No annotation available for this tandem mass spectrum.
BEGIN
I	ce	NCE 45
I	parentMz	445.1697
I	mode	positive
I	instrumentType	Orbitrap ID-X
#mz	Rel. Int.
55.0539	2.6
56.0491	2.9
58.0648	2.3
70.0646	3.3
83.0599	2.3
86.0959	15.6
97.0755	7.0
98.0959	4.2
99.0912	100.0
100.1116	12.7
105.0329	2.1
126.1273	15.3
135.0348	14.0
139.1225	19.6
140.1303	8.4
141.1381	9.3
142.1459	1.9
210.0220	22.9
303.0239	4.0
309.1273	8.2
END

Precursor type [M+H]+; M(neutral) = 445.1697 - 1.0073 = 444.1624 Da.
For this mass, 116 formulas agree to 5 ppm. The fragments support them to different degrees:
C14H29FN6O5S2 -0.1 ppm, 92%
C17H26ClFN8OS +0.3 ppm, 98%
C16H26FN8O2PS +0.7 ppm, 98%
C22H25FN4O3S -1.6 ppm, 98%
Rather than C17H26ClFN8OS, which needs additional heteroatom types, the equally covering C22H25FN4O3S is selected (-1.6 ppm, RDBE 12).
Working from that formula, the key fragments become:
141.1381 C8H17N2+, loss of C14H9FN2O3S
139.1225 C8H15N2+, loss of C14H11FN2O3S
135.0348 C7H4FN2+, loss of C15H22N2O3S
126.1273 C8H16N+, loss of C14H10FN3O3S
100.1116 C6H14N+, loss of C16H12FN3O3S
99.0912 C5H11N2+, loss of C17H15FN2O3S
86.0959 C5H12N+, loss of C17H14FN3O3S
Fragment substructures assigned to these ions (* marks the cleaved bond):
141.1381 *N1CCN(CCCC)CC1
139.1225 *N1CCN(CCCC)CC1
126.1273 *CCN(CC*)CCCC
99.0912 *CN1CCN(*)CC1
The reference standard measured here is 1-BUTYL-4-{2-[3-(4-FLUOROPHENYL)-1,2,4-OXADIAZOL-5-YL]BENZENESULFONYL}PIPERAZINE, C22H25FN4O3S, CCCCN1CCN(S(=O)(=O)c2ccccc2-c2nc(-c3ccc(F)cc3)no2)CC1.
Alternative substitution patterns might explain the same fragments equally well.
